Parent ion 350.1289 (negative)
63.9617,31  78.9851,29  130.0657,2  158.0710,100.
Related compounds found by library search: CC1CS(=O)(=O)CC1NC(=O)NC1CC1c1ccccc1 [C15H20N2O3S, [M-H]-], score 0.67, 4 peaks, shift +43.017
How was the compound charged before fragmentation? [M-H]-
Exact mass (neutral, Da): 351.1365
Give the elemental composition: C15H21N5O3S
Precursor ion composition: C15H20N5O3S-
Ring/double-bond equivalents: 8
Resolved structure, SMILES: Cc1cc(-c2ccncc2)nn1CCNC(=O)CN(C)S(C)(=O)=O
Instrument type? Orbitrap ID-X
Energy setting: NCE 60
